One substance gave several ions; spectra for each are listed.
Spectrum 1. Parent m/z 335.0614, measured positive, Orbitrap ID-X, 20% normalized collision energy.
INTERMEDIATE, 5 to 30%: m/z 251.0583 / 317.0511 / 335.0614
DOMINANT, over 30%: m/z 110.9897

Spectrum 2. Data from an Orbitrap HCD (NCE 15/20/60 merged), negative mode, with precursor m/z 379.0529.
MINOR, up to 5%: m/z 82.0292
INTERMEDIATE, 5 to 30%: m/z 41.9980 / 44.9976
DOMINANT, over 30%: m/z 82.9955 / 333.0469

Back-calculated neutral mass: 334.0541 from 335.0614 as [M+H]+, 334.0547 from 379.0529 as [M+HCOO]-.
FORMULA: C16H15ClN2O2S
FRAGMENTS: from the [M+HCOO]- precursor, 333.0469 C16H14ClN2O2S-, 82.9955 C4H3S-, 82.0292 C4H4NO-, 41.9980 CNO-
SMILES: O=C(NCC1CC(=O)N(c2ccc(Cl)cc2)C1)c1cccs1
